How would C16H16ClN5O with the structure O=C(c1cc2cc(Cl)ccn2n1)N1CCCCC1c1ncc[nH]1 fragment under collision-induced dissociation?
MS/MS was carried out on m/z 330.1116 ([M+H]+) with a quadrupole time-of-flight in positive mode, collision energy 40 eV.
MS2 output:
LOW (<5%): 197.012 107.061 123.996 230.049 [C12H9ClN3+] 84.082 [C5H10N+] 120.069 [C7H8N2+] 81.045 [C4H5N2+] | MID (5-30%): 135.093 151.007 [C7H4ClN2+] | HIGH (>30%): 179.002 [C8H4ClN2O+]
